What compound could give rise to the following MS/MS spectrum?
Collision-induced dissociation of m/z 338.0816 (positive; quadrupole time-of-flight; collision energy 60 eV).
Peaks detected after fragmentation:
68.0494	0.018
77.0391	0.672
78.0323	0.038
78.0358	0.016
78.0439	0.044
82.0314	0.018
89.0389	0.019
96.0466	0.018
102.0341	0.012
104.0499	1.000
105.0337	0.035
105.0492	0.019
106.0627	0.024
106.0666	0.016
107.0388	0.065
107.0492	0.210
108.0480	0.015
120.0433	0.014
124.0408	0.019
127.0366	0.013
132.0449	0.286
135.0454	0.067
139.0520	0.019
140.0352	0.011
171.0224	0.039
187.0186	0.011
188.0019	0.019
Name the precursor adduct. [M+H]+
Mass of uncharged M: 337.0732
What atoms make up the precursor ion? C14H16N3O5S+
If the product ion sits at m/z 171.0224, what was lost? C8H9NO3
Give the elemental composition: C14H15N3O5S
Functional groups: carboxylic acid, amide, sulfonamide, benzene ring
Identity: 4-[(5-carbamoyl-1-methyl-1H-pyrrole-3-sulfonamido)methyl]benzoic acid
Identify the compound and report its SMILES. Cn1cc(S(=O)(=O)NCc2ccc(C(=O)O)cc2)cc1C(N)=O
